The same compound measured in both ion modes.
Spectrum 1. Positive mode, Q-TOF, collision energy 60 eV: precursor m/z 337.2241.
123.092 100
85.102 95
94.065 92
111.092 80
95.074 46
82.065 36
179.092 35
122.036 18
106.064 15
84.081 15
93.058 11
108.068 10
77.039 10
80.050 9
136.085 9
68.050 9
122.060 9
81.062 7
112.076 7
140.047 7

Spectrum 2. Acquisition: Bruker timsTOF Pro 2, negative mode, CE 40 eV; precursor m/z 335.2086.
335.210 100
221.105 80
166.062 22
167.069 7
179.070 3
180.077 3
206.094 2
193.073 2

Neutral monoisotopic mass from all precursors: 336.2168 from 337.2241 as [M+H]+, 336.2159 from 335.2086 as [M-H]-.
{"formula": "C17H28N4O3", "fragments": "from the [M+H]+ precursor, 179.092 C8H11N4O+; 95.074 C6H9N+; 94.065 C6H8N+; 85.102 C6H13+; 82.065 C5H8N+", "smiles": "O=C(OCC)c1nc(C2CCN(C(=O)C(C)(C)C(C)C)CC2)n[nH]1"}
